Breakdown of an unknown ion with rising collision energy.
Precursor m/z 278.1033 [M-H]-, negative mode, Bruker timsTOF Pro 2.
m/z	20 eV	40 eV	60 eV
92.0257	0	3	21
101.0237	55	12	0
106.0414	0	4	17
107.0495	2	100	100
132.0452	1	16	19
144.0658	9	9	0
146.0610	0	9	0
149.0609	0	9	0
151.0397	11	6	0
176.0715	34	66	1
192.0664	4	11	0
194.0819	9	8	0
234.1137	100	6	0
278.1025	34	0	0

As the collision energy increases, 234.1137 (C13H16NO3-) gives way to 107.0495 (C7H7O-) as the dominant ion.
Question: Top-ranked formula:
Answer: C14H17NO5
Question: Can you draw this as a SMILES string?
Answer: Cc1ccc(C(=O)N2CCOCC2CC(=O)O)c(O)c1
